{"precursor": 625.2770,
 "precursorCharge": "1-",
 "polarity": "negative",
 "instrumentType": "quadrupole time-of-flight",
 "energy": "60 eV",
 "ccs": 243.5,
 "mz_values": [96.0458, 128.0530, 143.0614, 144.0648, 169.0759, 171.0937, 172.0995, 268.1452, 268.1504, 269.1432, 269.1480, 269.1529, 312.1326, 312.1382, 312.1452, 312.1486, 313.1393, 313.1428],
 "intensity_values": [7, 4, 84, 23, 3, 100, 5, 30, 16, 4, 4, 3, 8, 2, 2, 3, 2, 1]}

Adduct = [2M-H]-
Formula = C17H19N3O3
Name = 1-(1-ethyl-5-phenyl-1H-pyrazole-4-carbonyl)-3-methylazetidine-3-carboxylic acid
Smiles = c1(C(=O)N2CC(C)(C(=O)O)C2)cnn(CC)c1-c1ccccc1
